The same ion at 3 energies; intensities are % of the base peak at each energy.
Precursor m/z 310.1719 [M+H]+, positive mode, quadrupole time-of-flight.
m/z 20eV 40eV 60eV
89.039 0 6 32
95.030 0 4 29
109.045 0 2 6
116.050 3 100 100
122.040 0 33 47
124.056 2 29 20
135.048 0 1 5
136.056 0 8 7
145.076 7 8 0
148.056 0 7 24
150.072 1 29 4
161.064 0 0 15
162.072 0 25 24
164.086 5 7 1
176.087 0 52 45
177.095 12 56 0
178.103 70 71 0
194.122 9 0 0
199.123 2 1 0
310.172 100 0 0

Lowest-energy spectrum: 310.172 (C19H21FN3+) on top. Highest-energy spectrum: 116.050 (C8H6N+) on top.
Q: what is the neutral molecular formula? C19H20FN3. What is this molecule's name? 4-[({[1-(4-fluorophenyl)pyrrolidin-3-yl]methyl}amino)methyl]benzonitrile. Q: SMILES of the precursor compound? N#Cc1ccc(CNCC2CCN(c3ccc(F)cc3)C2)cc1.
